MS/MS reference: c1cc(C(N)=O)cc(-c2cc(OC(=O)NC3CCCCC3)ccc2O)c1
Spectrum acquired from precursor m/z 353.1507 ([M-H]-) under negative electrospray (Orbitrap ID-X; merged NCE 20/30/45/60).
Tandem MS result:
DOMINANT	227.0581 [C13H9NO3-],353.1484 [C20H21N2O4-]
INTERMEDIATE	41.9982 [CNO-],200.0711 [C12H10NO2-],228.0659 [C13H10NO3-]
MINOR	108.0213 [C6H4O2-],173.0478 [C10H7NO2-],185.0603 [C12H9O2-]
